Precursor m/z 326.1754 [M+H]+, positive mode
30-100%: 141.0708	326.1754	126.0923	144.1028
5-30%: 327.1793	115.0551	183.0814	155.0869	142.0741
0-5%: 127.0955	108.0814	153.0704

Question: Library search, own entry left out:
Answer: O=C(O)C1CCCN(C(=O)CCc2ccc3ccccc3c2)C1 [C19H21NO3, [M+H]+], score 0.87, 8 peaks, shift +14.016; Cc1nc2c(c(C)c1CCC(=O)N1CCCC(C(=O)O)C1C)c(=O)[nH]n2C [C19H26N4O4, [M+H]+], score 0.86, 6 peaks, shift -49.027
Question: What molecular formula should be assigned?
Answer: C20H23NO3
Question: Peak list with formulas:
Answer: 183.0814 C13H11O+; 155.0869 C12H11+; 144.1028 C7H14NO2+; 141.0708 C11H9+; 126.0923 C7H12NO+
Question: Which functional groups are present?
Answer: carboxylic acid, amide, benzene ring, piperidine
Question: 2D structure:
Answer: O=C(O)CC1CCCN(C(=O)CCc2cccc3ccccc23)C1
Question: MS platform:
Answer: Bruker timsTOF Pro 2
Question: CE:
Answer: stepped 20/40/60 eV
Question: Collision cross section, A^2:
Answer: 175.7
